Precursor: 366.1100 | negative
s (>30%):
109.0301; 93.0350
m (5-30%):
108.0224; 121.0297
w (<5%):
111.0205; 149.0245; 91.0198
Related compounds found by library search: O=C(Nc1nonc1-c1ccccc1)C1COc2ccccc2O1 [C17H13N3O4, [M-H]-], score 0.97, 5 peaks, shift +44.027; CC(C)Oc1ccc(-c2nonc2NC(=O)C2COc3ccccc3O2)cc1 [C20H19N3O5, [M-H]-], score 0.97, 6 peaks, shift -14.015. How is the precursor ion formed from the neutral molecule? [M-H]-. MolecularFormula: C19H17N3O5. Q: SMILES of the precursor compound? CCOc1ccc(-c2nonc2NC(=O)C2COc3ccccc3O2)cc1. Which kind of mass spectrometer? Bruker timsTOF Pro 2. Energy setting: 60 eV. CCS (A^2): 189.7.
